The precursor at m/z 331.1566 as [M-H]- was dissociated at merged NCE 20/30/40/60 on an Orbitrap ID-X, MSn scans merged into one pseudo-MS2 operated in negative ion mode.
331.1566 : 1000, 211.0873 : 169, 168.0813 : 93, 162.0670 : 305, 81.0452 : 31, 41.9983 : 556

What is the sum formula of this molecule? C20H20N4O. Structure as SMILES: O=C(NC1CCc2nc[nH]c2C1)c1cc(C2CC2)nc2ccccc12.
